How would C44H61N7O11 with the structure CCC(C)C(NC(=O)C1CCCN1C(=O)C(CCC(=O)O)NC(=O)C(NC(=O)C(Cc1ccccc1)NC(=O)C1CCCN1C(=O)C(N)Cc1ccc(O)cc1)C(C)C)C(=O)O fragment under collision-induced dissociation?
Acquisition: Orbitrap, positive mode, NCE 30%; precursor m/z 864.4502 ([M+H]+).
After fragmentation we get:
70.0649	84
120.0807	86
132.1020	43
136.0757	28
217.1340	49
219.1502	21
229.1554	100
233.1294	58
245.1291	98
247.1452	21
261.1243	53
344.1976	30
